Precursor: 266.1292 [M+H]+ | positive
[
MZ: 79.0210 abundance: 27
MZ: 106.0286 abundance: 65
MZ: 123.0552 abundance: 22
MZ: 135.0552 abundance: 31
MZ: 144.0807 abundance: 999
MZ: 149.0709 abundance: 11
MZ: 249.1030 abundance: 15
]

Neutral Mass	265.1215
Formula	C16H15N3O
Fragments	144.0807 C10H10N+; 135.0552 C7H7N2O+; 106.0286 C6H4NO+
Class	Indoles and derivatives / Indoles
Smiles	O=C(NCCc1c[nH]c2ccccc12)c1cccnc1
Name	Nicotredole
Instrument	Orbitrap ID-X
Collision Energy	30% (normalized)
